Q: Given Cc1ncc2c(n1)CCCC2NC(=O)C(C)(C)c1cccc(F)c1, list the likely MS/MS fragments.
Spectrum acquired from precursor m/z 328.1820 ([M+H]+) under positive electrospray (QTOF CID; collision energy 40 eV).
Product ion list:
147.0922 100 C9H11N2+
145.0764 11 C9H9N2+
137.0764 9 C9H10F+
118.0658 2
109.0452 3 C7H6F+
106.0656 9 C7H8N+
79.0549 6
